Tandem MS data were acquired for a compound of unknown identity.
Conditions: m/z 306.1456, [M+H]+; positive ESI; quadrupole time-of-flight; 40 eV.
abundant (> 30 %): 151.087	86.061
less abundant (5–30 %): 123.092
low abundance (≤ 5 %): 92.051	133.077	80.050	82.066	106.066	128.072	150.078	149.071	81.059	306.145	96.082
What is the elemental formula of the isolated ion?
C15H20N3O4+
Q: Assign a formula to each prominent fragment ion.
151.087 C8H11N2O+, 133.077 C8H9N2+, 123.092 C7H11N2+, 92.051 C6H6N+, 86.061 C4H8NO+
Molecular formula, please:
C15H19N3O4
Compute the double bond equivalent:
8
Contained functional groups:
amide; pyridine; morpholine
In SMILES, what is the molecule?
CC(=O)N1CCOC(C(=O)N2CCOc3ncc(C)cc32)C1
Name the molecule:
1-(2-{7-methyl-1H,2H,3H-pyrido[2,3-b][1,4]oxazine-1-carbonyl}morpholin-4-yl)ethan-1-one
